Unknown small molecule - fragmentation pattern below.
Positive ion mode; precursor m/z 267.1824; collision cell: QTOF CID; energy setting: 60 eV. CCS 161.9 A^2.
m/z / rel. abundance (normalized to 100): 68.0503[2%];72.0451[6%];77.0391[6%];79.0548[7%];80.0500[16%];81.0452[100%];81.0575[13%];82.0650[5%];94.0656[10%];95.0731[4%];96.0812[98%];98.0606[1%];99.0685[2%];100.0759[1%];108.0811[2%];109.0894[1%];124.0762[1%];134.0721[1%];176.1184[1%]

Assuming [M+H]+, subtracting the adduct gives 267.1824 - 1.0073 = 266.1751 Da for the neutral.
How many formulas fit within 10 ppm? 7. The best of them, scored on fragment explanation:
C10H23FN4O3 -1.1 ppm, 13%
C11H27N2O3P -3.0 ppm, 11%
C13H22N4O2 +3.2 ppm, 100%
C8H23ClN8 +6.4 ppm, 1%
C10H26N4O2S -9.5 ppm, 3%
Chosen: C13H22N4O2. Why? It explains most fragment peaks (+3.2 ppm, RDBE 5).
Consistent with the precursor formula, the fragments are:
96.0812 C6H10N+, loss of C7H13N3O2
94.0656 C6H8N+, loss of C7H15N3O2
81.0575 C5H7N+, loss of C8H16N3O2
81.0452 C4H5N2+, loss of C9H18N2O2
80.0500 C5H6N+, loss of C8H17N3O2
Assigned: 2-{3-hydroxy-1-[(1H-pyrazol-3-yl)methyl]piperidin-3-yl}-N,N-dimethylacetamide / C13H22N4O2 / CN(C)C(=O)CC1(O)CCCN(Cc2cc[nH]n2)C1
